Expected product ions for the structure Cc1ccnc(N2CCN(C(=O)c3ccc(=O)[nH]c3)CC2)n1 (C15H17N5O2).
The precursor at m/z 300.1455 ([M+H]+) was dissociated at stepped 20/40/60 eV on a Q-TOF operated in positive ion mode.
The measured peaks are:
66.0344 0.03 C4H4N+, 93.0451 0.02 C5H5N2+, 94.0292 0.24 C5H4NO+, 110.0722 0.02 C5H8N3+, 122.0240 1.00 C6H4NO2+, 136.0872 0.44 C7H10N3+, 162.1031 0.02 C9H12N3+, 179.1297 0.77 C9H15N4+, 300.1457 0.33 C15H18N5O2+
CCS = 168.1
